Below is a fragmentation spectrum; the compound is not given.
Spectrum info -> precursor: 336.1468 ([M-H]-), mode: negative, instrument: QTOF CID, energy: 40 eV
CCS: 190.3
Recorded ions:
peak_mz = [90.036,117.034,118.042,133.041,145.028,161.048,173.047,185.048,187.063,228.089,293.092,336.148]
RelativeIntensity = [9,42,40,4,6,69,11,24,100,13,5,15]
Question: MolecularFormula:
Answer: C18H19N5O2
Question: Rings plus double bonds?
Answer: 12
Question: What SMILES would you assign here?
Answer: COc1ccccc1N1CCC(NC(=O)c2ccc3[nH]nnc3c2)C1
